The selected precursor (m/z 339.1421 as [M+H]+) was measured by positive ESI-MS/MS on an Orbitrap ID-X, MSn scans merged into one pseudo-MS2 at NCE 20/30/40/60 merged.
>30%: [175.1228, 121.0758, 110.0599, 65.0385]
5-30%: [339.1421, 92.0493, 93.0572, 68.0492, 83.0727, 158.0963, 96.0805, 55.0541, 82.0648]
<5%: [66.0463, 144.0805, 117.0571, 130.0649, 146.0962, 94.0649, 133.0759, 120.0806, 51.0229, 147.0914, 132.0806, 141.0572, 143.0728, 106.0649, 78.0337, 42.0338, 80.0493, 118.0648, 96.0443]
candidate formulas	C14H22N6S2 (+0.3 ppm), C18H23FO3S (-1.1 ppm), C16H17F3N4O (-1.8 ppm); 28 CHNOPSFCl formulas within 5 ppm
formula	C16H17F3N4O
fragments	175.1228 C11H15N2+, 158.0963 C11H12N+, 121.0758 C7H9N2+, 110.0599 C6H8NO+, 92.0493 C6H6N+, 83.0727 C5H9N+, 68.0492 C4H6N+, 65.0385 C5H5+
smiles	FC(F)(F)c1ccnc(OC2CCN(Cc3ccccn3)CC2)n1
